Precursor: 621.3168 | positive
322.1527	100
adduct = [2M+Na]+
formula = C17H21N3O2
fragments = 322.1527 C17H21N3NaO2+
instrument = Bruker timsTOF Pro 2
collision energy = 40 eV
ccs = 241.6
